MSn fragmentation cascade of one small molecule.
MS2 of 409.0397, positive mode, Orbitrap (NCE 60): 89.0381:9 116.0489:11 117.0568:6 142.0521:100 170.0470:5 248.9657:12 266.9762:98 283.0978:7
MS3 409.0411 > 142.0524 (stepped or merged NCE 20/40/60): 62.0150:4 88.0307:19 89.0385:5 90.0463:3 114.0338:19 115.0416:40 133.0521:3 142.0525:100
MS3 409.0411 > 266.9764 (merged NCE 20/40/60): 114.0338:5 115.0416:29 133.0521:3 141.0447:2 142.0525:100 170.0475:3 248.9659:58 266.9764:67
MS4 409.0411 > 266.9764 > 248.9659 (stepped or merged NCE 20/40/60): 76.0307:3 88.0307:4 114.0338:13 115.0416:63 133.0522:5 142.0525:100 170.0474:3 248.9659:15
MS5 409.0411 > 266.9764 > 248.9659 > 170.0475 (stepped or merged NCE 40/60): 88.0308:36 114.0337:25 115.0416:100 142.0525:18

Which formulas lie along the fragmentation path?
C18H14BrN6O+ -(C9H8BrN4O)-> C9H6N2+
ADDUCT	[M+H]+
FORMULA	C18H13BrN6O
SMILES	O=C(Nc1cn[nH]c1-c1ccccn1)c1ccn(-c2ccc(Br)cc2)n1
